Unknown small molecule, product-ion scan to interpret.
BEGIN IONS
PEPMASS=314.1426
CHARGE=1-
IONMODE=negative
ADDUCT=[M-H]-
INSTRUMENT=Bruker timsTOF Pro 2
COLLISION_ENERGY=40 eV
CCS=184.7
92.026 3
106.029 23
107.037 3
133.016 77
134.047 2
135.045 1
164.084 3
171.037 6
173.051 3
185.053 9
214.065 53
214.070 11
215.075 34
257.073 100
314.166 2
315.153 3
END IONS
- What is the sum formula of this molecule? C16H18FN5O
- SMILES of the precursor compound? CC(C)(C)n1cc(C#N)c(NC(=O)NCc2cccc(F)c2)n1
